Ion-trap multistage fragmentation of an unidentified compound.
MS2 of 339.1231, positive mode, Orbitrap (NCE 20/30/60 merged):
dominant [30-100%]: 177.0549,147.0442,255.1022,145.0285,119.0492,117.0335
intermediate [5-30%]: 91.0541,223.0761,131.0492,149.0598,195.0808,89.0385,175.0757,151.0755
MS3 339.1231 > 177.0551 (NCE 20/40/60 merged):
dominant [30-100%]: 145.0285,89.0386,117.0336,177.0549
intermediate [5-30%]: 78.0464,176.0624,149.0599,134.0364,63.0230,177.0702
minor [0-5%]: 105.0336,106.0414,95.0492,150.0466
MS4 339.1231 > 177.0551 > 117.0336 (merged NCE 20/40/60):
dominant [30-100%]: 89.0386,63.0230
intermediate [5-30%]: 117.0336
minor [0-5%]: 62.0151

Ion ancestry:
C20H19O5+ -(C10H10O2)-> C10H9O3+ -(C2H4O2)-> C8H5O+
Adduct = [M+H]+
Formula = C20H18O5
Class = Phenylpropanoids and polyketides > Diarylheptanoids > Linear diarylheptanoids
Np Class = Shikimates and Phenylpropanoids; Diarylheptanoids
Name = Demethoxycurcumin
Smiles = COc1cc(C=CC(=O)CC(=O)C=Cc2ccc(O)cc2)ccc1O
